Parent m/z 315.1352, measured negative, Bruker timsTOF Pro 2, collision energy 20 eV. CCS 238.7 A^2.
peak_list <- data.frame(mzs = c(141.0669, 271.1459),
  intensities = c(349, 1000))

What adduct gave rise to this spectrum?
[M-H]-
Which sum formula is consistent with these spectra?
C17H20N2O4
From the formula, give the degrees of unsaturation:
9
Report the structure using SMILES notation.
CNC(=O)C1(C(=O)N2CCC(C(=O)O)(c3ccccc3)C2)CC1
